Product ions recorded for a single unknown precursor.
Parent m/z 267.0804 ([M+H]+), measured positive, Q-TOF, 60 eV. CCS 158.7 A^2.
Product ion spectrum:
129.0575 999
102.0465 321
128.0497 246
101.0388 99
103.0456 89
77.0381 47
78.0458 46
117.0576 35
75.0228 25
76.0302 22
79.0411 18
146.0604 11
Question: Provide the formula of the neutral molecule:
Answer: C12H14N2O3S
Question: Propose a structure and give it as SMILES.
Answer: CC(O)CNS(=O)(=O)c1cccc2ccncc12
